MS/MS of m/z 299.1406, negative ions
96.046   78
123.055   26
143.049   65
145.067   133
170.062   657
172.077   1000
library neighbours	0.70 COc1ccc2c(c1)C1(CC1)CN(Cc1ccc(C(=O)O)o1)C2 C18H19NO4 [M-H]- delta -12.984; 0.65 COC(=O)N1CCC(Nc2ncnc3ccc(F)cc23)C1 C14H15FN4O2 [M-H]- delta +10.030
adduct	[M-H]-
candidate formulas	C17H20N2O3 (+1.6 ppm), C14H21FN2O4 (-2.2 ppm), C10H17FN8O2 (+6.8 ppm), C17H20F4 (-7.5 ppm), C10H25N2O6P (+9.5 ppm); 33 CHNOPSFCl formulas within 10 ppm
formula	C17H20N2O3
precursor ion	C17H19N2O3-
smiles	Cc1noc(C)c1CNC(=O)C1(O)CCc2ccccc2C1
instrument	Bruker timsTOF Pro 2
collision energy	40 eV
ccs	174.3
